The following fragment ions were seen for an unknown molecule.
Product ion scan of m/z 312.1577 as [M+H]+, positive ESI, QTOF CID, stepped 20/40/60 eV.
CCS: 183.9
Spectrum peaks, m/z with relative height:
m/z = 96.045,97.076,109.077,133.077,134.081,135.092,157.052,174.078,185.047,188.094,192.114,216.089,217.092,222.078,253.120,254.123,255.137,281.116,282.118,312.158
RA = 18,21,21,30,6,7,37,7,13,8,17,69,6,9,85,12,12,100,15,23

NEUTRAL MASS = 311.1495
FORMULA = C15H17N7O
GROUPS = lactam, aniline nitrogen, nitrile, pyrazole
SMILES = Cc1c(C2C(Nc3cnc(C#N)cn3)CC(=O)N2C)cnn1C
